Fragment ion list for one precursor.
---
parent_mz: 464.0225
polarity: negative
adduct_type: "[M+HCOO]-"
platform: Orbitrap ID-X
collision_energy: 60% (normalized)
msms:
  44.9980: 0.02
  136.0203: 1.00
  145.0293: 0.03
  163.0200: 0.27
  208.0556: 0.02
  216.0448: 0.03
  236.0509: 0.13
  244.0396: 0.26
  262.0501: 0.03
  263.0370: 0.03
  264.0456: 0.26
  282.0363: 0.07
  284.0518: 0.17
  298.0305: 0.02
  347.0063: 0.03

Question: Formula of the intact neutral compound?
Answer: C17H10F5NO4S
Question: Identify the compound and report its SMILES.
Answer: N#Cc1cc(F)cc(Oc2ccc(S(=O)(=O)C(F)F)c3c2CC(F)(F)C3O)c1
Question: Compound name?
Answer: (Rac)-PT2399
